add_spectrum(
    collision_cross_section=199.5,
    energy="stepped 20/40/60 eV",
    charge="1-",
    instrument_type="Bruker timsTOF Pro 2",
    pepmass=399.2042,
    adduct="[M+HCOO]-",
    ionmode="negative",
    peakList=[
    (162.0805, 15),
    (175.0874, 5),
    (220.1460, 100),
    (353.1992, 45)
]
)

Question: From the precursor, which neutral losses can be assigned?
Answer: CH2O2 (formic acid from the adduct) to 353.1992
Question: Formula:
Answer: C20H26N4O2
Question: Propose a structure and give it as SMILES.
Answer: CN(C)CC(NC(=O)CNC(=O)NCc1ccccc1)c1ccccc1
